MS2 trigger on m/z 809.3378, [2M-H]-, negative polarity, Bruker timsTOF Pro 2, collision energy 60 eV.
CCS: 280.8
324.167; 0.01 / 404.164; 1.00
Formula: C20H27N3O4S
